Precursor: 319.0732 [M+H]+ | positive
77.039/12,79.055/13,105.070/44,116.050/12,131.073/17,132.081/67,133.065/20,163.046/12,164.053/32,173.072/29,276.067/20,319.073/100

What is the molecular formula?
C13H13F3N2O2S
Which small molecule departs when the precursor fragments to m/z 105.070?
C5H5F3N2O2S
Molecular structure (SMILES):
Cc1ccc(-c2nnc(SCC(O)C(F)(F)F)o2)cc1C
MS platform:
Bruker timsTOF Pro 2
Collision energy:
stepped 20/40/60 eV
CCS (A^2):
169.7
